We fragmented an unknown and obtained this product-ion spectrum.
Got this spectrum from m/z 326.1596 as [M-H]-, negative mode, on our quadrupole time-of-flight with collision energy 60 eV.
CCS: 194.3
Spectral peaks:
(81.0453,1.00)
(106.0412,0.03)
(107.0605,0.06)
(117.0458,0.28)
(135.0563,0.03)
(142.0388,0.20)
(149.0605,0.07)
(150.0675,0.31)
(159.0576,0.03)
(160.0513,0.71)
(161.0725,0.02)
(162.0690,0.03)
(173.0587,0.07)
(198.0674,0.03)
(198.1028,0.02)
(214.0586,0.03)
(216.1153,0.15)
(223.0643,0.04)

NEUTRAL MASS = 327.1695
FORMULA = C17H21N5O2
GROUPS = amide; aniline nitrogen; benzene ring; piperidine; imidazole
SMILES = Cc1nc(C(=O)Nc2cc(C(N)=O)ccc2N2CCCCC2)c[nH]1
